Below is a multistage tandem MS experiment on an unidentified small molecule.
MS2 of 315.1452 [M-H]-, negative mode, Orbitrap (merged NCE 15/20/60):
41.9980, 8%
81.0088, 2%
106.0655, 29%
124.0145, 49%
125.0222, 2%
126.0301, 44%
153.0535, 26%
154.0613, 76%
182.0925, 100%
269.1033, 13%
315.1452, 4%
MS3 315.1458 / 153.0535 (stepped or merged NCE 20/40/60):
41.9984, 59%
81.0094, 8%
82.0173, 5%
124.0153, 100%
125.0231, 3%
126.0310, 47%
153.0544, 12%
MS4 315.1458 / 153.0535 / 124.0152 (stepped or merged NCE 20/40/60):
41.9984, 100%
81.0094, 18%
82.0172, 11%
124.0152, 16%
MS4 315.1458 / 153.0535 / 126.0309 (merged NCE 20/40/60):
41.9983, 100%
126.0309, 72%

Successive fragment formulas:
C16H19N4O3-, minus C10H12NO gives C6H7N3O2-, minus C2H5 gives C4H2N3O2-
C16H19N4O3-, minus C10H12NO gives C6H7N3O2-, minus C2H3 gives C4H4N3O2-
Q: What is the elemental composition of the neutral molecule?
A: C16H20N4O3
Q: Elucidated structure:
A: CCOc1ncc(NC(=O)Nc2ccccc2C)c(OCC)n1
